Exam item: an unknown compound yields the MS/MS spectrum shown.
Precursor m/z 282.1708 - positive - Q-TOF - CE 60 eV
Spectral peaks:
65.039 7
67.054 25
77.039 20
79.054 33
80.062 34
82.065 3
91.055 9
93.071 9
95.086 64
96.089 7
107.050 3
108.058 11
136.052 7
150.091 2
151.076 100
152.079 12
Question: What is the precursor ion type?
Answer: [M+H]+
Question: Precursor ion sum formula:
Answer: C15H24NO4+
Question: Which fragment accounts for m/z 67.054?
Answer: C5H7+
Question: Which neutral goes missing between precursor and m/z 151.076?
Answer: C6H13NO2
Question: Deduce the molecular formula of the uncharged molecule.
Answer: C15H23NO4
Question: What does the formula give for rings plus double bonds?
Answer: 5
Question: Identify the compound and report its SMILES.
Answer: C(=O)(c1cc(CC)c(CC)o1)N1CC(OC)CC1CO
